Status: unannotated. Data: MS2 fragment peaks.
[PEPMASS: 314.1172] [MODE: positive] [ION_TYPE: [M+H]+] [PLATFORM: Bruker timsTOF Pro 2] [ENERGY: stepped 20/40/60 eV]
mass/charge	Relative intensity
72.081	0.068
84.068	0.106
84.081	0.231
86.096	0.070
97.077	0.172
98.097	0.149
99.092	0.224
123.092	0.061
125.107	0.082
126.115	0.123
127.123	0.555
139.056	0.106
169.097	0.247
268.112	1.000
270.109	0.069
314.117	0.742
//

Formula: C13H19N3O4S
Smiles: O=S(=O)(c1cccnc1)N1CCN(C(CC)C(=O)O)CC1
